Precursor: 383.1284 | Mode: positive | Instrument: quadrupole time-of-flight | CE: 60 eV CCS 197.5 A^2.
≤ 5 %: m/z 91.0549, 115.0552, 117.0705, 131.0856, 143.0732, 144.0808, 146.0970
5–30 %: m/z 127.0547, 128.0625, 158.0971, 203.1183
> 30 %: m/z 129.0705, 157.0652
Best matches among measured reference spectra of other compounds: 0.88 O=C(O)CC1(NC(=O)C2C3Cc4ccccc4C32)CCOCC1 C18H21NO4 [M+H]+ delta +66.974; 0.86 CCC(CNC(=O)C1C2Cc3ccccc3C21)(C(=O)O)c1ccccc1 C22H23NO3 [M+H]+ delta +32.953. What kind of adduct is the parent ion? [M+H]+. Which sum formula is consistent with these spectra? C20H19ClN4O2. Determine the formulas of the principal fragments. 203.1183 C12H15N2O+, 158.0971 C11H12N+, 157.0652 C11H9O+, 129.0705 C10H9+, 128.0625 C10H8+. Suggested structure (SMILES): NC(=O)Cc1cccc2c1CCN(Cc1nc(-c3cccc(Cl)c3)no1)C2. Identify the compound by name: 2-(2-{[3-(3-chlorophenyl)-1,2,4-oxadiazol-5-yl]methyl}-1,2,3,4-tetrahydroisoquinolin-5-yl)acetamide.
